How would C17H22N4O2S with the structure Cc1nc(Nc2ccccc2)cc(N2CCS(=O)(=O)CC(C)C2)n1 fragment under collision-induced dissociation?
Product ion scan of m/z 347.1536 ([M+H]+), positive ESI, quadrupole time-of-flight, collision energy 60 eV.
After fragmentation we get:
77.0395 18 C6H5+
116.0503 15
118.0662 14
119.0619 17 C7H7N2+
142.0660 14
143.0614 95 C9H7N2+
145.0771 23 C9H9N2+
169.0772 100 C11H9N2+
172.0886 9
184.0878 13 C11H10N3+
185.0956 16
199.1021 13 C8H15N4S+
212.1186 9 C13H14N3+
213.1147 77 C12H13N4+
225.1135 11 C13H13N4+
227.1297 15 C13H15N4+
283.1930 8 C17H23N4+
